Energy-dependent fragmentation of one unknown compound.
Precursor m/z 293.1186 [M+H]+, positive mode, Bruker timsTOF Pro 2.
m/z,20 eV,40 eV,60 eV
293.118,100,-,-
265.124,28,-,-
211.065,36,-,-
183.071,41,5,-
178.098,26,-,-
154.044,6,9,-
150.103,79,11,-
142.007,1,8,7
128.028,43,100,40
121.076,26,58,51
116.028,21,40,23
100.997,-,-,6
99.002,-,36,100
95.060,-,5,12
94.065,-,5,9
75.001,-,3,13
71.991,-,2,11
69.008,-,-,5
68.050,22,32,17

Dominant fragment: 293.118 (C12H17N6OS+) at low energy, 99.002 (C3H3N2S+) at high energy.
Write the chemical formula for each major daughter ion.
265.124 C11H17N6S+; 211.065 C8H11N4OS+; 183.071 C7H11N4S+; 178.098 C9H12N3O+; 150.103 C8H12N3+; 128.028 C4H6N3S+; 121.076 C7H9N2+; 116.028 C3H6N3S+
From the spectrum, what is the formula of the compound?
C12H16N6OS
Translate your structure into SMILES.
Cc1cnn(C2CN(CC(=O)Nc3nnc(C)s3)C2)c1
